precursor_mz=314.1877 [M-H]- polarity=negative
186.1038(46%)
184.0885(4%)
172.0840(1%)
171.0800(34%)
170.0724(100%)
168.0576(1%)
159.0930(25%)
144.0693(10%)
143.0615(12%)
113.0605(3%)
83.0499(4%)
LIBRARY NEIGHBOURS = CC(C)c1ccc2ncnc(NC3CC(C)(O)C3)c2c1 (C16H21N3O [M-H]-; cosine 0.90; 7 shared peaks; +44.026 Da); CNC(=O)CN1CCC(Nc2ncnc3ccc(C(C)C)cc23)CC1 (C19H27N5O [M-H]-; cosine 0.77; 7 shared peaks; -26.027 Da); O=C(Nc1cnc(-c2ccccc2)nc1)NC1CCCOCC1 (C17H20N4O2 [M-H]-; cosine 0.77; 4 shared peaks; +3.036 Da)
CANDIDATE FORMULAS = C18H25N3O2 (+0.9 ppm), C13H28F3N3S (-2.0 ppm), C13H26ClN7 (+3.7 ppm); 18 CHNOPSFCl formulas within 10 ppm
FORMULA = C18H25N3O2
FRAGMENTS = 186.1038 C11H12N3-, 184.0885 C11H10N3-, 170.0724 C10H8N3-, 159.0930 C10H11N2-, 143.0615 C9H7N2-, 83.0499 C5H7O-
SMILES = CC(C)c1ccc2ncnc(NCC3(CO)CCOCC3)c2c1
INSTRUMENT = Bruker timsTOF Pro 2
COLLISION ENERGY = 60 eV
CCS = 181.8
